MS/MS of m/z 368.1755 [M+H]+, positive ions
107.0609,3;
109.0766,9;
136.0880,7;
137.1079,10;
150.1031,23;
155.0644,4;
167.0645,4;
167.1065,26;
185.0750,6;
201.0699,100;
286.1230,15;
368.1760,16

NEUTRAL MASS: 367.1678
FORMULA: C16H25N5O3S
PRECURSOR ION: C16H26N5O3S+
FRAGMENTS: 286.1230 C12H20N3O3S+; 150.1031 C8H12N3+; 137.1079 C8H13N2+
SMILES: CCc1nn(C)c(CC)c1S(=O)(=O)NC1CCOC1c1cnn(C)c1
INSTRUMENT: Bruker timsTOF Pro 2
COLLISION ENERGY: stepped 20/40/60 eV
CCS: 189.0
